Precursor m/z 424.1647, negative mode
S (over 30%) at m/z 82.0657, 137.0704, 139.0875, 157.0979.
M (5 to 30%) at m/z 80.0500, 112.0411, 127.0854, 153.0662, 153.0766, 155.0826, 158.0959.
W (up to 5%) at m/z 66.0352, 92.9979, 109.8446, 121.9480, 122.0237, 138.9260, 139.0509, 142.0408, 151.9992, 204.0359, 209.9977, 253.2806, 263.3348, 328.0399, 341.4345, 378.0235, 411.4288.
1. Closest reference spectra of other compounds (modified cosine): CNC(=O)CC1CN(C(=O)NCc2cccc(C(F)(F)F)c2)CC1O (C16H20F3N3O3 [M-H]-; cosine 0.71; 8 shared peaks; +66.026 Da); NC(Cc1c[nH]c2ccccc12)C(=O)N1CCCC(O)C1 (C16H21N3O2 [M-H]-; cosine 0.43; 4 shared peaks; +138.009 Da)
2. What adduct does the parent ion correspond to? [M+HCOO]-
3. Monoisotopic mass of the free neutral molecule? 379.1663
4. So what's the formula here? C19H26ClN3O3
5. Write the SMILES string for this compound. c1cc(Cl)ccc1C1CC(CNC(=O)N2CC(O)C(CC(=O)NC)C2)C1
6. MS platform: Bruker timsTOF Pro 2
7. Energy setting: 60 eV
8. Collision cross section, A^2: 204.3
